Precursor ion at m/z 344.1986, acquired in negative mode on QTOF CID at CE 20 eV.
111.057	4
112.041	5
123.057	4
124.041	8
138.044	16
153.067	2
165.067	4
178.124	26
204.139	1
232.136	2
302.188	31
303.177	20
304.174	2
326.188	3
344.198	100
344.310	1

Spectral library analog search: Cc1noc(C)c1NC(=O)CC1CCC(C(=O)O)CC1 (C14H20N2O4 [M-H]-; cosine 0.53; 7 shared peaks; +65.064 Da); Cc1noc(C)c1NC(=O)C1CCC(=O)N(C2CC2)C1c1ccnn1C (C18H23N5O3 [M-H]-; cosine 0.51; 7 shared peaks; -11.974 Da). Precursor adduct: [M-H]-. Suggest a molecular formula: C19H27N3O3. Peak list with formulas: 326.188 C19H24N3O2-, 302.188 C17H24N3O2-, 178.124 C11H16NO-, 165.067 C8H9N2O2-, 138.044 C6H6N2O2-, 124.041 C6H6NO2-, 123.057 C6H7N2O-, 111.057 C5H7N2O-. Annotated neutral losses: H2O (water) to 326.188. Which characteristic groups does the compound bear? amide. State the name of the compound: 3-[(adamantan-1-yl)formamido]-N-(3,5-dimethyl-1,2-oxazol-4-yl)propanamide. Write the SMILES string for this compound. Cc1noc(C)c1NC(=O)CCNC(=O)C12CC3CC(CC(C3)C1)C2.
